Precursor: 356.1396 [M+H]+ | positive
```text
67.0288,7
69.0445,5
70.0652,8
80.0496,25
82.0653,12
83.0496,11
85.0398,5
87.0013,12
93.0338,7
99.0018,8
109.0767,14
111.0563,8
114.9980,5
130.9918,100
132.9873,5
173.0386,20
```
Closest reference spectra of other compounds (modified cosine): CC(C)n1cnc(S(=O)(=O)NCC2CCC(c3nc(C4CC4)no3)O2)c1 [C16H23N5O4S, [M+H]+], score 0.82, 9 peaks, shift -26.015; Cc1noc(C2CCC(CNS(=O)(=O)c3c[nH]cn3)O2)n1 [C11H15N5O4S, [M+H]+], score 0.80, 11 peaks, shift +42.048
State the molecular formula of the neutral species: C14H21N5O4S
Suggested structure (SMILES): c1(S(=O)(=O)NCC2CCC(c3nc(C)no3)O2)cn(C(C)C)cn1
Instrument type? Bruker timsTOF Pro 2
CE: 60 eV
CCS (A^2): 178.5
